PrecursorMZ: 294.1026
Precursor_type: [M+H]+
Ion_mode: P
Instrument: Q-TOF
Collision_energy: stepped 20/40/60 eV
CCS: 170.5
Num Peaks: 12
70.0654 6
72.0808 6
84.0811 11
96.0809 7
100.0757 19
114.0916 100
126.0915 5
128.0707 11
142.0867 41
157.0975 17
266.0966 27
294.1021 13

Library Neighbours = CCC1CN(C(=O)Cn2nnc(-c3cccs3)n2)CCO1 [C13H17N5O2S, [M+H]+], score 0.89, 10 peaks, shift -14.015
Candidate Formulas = C12H21ClNO3P (+1.9 ppm), C12H15N5O2S (+2.3 ppm), C19H16ClN (-6.2 ppm); 34 CHNOPSFCl formulas within 10 ppm
Formula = C12H15N5O2S
Fragments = 142.0867 C7H12NO2+, 128.0707 C6H10NO2+, 114.0916 C6H12NO+, 100.0757 C5H10NO+, 84.0811 C5H10N+
Rdbe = 8
Groups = amide; morpholine; thiophene
Smiles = CC1CN(C(=O)Cn2nnc(-c3cccs3)n2)CCO1
